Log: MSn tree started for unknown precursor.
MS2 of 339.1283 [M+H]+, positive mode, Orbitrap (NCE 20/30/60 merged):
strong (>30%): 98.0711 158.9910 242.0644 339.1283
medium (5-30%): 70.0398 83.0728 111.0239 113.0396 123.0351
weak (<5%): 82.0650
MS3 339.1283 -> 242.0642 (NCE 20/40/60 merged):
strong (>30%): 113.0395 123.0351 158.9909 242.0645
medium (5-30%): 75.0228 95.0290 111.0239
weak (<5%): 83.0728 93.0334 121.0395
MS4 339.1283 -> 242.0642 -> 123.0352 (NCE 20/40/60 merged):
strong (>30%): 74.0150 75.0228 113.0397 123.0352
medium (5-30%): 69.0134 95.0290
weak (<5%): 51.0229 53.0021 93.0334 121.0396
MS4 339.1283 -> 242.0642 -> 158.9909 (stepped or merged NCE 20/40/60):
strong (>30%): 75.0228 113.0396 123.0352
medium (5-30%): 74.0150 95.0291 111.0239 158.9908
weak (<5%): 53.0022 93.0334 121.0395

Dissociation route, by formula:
C15H20FN4O2S+ -(C4H7N3)-> C11H13FNO2S+ -(C8H4F)-> C3H9NO2S+
C15H20FN4O2S+ -(C4H7N3)-> C11H13FNO2S+ -(C5H9N)-> C6H4FO2S+
{"formula": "C15H19FN4O2S", "name": "2-(4-ETHYL-4H-1,2,4-TRIAZOL-3-YL)-1-(2-FLUOROBENZENESULFONYL)PIPERIDINE", "smiles": "CCn1cnnc1C1CCCCN1S(=O)(=O)c1ccccc1F"}
